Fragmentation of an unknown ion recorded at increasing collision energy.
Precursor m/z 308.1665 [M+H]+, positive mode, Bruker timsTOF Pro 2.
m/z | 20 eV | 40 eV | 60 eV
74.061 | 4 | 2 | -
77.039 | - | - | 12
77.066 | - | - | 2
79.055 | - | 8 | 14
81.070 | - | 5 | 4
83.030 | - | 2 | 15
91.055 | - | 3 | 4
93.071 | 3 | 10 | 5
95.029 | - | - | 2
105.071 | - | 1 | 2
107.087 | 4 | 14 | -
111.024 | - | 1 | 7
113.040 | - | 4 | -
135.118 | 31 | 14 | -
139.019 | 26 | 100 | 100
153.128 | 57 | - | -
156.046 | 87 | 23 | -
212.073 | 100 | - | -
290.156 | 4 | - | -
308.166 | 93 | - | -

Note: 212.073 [C10H11FNO3+] is the top peak at low CE, replaced by 139.019 [C7H4FO2+] once the energy is high.
Determine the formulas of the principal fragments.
212.073 C10H11FNO3+; 156.046 C7H7FNO2+; 153.128 C10H17O+; 139.019 C7H4FO2+; 83.030 C5H4F+
Identify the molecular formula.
C17H22FNO3
SMILES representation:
O=C(NC1CCOC2(CCCCC2)C1)c1ccc(O)cc1F
